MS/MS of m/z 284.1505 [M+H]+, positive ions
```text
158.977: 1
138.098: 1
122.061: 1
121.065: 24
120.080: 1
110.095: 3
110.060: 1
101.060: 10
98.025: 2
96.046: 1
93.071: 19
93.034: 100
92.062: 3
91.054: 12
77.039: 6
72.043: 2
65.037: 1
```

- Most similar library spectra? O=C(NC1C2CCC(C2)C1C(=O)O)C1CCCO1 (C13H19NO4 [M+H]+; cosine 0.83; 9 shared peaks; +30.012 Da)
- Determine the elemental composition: C14H21NO5
- Major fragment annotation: 121.065 C8H9O+; 93.071 C7H9+; 93.034 C6H5O+
- Name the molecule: (1RS,2SR,3RS,4SR)-3-[(2RS&,3RS&)-3-methyl-1,4-dioxane-2-amido]bicyclo[2.2.1]heptane-2-carboxylic acid
- Which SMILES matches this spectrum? C12CCC(C1)C(NC(=O)C1OCCOC1C)C2C(=O)O
- Which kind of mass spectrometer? Bruker timsTOF Pro 2
- Collision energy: 60 eV
- CCS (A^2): 162.2
